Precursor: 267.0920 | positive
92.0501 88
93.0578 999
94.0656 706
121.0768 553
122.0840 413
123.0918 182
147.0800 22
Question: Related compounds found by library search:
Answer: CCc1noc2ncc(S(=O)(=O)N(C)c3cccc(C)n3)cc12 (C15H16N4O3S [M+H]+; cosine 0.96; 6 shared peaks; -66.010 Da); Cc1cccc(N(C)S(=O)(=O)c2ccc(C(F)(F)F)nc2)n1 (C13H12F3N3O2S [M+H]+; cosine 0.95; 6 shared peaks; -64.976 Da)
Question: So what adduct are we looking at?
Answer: [M+H]+
Question: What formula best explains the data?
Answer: C11H14N4O2S
Question: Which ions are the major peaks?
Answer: 121.0768 C7H9N2+, 94.0656 C6H8N+, 93.0578 C6H7N+
Question: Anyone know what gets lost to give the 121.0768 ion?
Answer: C4H6N2O2S
Question: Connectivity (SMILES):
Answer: Cc1cccc(N(C)S(=O)(=O)c2cnc(C)[nH]2)n1
Question: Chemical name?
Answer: N,2-dimethyl-N-(6-methylpyridin-2-yl)-1H-imidazole-5-sulfonamide
Question: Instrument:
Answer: Bruker timsTOF Pro 2
Question: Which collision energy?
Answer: 40 eV
Question: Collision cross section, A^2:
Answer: 153.8
